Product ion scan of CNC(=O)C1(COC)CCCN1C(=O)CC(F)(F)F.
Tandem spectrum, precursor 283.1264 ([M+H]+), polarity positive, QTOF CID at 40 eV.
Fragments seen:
#  m/z  INTENSITY  ion
1  224.090  31  C9H13F3NO2+
2  210.074  23  C8H11F3NO2+
3  208.059  40  C8H9F3NO2+
4  192.064  37  C8H9F3NO+
5  123.093  42
6  114.092  999  C6H12NO+
7  111.006  107  C3H2F3O+
8  110.061  43
9  100.077  67  C5H10NO+
10  85.066  34  C5H9O+
11  84.082  31  C5H10N+
12  82.066  230  C5H8N+
CCS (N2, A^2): 153.0
